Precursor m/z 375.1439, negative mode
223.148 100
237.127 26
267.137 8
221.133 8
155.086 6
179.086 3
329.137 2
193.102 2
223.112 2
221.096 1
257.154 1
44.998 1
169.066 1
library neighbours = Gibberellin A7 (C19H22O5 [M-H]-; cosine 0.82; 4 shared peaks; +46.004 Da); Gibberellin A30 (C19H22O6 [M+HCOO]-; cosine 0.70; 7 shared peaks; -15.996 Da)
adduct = [M+HCOO]-
formula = C19H22O5
rdbe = 9
class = Terpene lactones
np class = Terpenoids / Diterpenoids
smiles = C=C1CC23CC1CCC2C1=CC2OC(=O)C(C)(C2O)C1C3C(=O)O
name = 13-Deoxy-Isogibberellic acid
instrument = Orbitrap ID-X, MSn scans merged into one pseudo-MS2
collision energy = stepped or merged NCE 20/30/40/60
